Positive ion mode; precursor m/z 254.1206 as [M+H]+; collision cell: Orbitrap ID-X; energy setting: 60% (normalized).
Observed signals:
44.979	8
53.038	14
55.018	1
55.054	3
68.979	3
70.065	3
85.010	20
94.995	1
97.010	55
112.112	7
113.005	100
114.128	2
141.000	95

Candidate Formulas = C13H19NO2S (-1.3 ppm), C6H19N7S2 (-4.0 ppm), C6H16FN7OS (+4.8 ppm); 6 CHNOPSFCl formulas within 5 ppm
Formula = C13H19NO2S
Fragments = 141.000 C6H5O2S+; 113.005 C5H5OS+; 97.010 C5H5S+; 85.010 C4H5S+; 53.038 C4H5+
Smiles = CC1CCCC(C)N1Cc1ccc(C(=O)O)s1
